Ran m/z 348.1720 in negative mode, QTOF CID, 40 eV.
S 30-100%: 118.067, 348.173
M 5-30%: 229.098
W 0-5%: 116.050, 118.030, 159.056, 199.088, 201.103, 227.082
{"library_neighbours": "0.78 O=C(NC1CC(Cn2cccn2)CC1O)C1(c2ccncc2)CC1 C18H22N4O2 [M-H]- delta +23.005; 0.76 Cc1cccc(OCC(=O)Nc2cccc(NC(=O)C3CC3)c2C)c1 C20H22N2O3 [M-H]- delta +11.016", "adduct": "[M-H]-", "neutral_mass": "349.1790", "formula": "C21H23N3O2", "precursor_ion": "C21H22N3O2-", "fragments": "229.098 C13H13N2O2-; 199.088 C12H11N2O-; 118.067 C8H8N-", "rdbe": "12", "smiles": "O=C(Nc1cccc(C(=O)N2CCCCC2)c1)c1ccnc(C2CC2)c1"}
